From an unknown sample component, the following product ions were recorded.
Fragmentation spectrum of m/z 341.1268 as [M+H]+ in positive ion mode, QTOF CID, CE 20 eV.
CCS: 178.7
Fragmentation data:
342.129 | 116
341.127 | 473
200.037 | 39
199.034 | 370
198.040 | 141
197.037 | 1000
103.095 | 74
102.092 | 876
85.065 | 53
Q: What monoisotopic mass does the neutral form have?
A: 340.1190
Q: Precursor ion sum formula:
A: C16H22ClN2O4+
Q: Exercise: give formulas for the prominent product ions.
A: 197.037 C10H10ClO2+, 102.092 C5H12NO+, 85.065 C5H9O+
Q: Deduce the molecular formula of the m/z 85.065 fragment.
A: C5H9O+
Q: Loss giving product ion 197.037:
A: C6H12N2O2
Q: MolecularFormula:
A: C16H21ClN2O4
Q: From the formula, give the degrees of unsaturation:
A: 7
Q: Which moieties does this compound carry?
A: urea; benzene ring; aryl chloride
Q: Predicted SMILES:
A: O=C(NCc1cc(Cl)c2c(c1)OCCCO2)NCC1CCOC1
